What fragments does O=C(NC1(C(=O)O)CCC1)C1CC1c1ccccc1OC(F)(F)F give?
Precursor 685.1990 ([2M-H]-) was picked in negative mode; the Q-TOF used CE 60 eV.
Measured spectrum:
  m/z (Th)      int % Annotation
================================
   342.096        100 C16H15F3NO4-
   314.065         10 C14H11F3NO4-
   298.106         16 C15H15F3NO2-
   270.075         42 C13H11F3NO2-
   227.033          5 C11H6F3O2-
   114.056          3   C5H8NO2-
    84.990         53      CF3O-
Collision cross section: 255.0
